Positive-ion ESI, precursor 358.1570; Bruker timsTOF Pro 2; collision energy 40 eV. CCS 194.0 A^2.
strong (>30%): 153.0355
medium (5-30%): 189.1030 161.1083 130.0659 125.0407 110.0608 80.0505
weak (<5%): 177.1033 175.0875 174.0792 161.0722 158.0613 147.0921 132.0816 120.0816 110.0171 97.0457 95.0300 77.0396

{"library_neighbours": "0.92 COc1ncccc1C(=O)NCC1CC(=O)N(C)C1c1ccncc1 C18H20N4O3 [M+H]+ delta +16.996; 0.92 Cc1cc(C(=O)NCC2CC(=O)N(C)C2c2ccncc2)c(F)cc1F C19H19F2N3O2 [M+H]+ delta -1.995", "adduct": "[M+H]+", "neutral_mass": "357.1489", "formula": "C19H20FN3O3", "precursor_ion": "C19H21FN3O3+", "smiles": "COc1cc(C(=O)NCC2CC(=O)N(C)C2c2ccncc2)ccc1F", "name": "4-fluoro-3-methoxy-N-{[(2R,3S)-1-methyl-5-oxo-2-(pyridin-4-yl)pyrrolidin-3-yl]methyl}benzamide"}
